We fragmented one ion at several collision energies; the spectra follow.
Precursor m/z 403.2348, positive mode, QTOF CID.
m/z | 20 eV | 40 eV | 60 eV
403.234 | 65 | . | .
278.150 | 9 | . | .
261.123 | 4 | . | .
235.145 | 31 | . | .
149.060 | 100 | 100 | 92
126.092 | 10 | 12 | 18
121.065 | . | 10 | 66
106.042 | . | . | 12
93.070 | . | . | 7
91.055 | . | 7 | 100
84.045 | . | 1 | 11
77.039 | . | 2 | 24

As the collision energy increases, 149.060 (C9H9O2+) gives way to 91.055 (C7H7+) as the dominant ion.
Fragmented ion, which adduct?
[M+H]+
Fragment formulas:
235.145 C13H19N2O2+; 149.060 C9H9O2+; 126.092 C7H12NO+; 121.065 C8H9O+; 106.042 C5H4N3+; 91.055 C7H7+; 84.045 C4H6NO+; 77.039 C6H5+
Which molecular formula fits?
C21H30N4O4
Resolved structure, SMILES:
CCCN1CC(NC(=O)N2CCN(C(=O)c3ccc(C)c(OC)c3)CC2)CC1=O
So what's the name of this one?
4-(3-methoxy-4-methylbenzoyl)-N-(5-oxo-1-propylpyrrolidin-3-yl)piperazine-1-carboxamide
